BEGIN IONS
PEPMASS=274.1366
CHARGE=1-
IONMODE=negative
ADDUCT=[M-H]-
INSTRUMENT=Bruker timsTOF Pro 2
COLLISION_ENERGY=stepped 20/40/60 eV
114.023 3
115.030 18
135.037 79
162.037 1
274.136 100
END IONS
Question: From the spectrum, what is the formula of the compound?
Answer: C15H18FN3O
Question: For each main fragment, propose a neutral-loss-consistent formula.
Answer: 135.037 C7H4FN2-; 115.030 C7H3N2-
Question: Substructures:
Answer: amide, aniline nitrogen, nitrile, benzene ring, aryl fluoride
Question: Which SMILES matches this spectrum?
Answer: CNC(=O)C1CCC(Nc2cccc(F)c2C#N)CC1
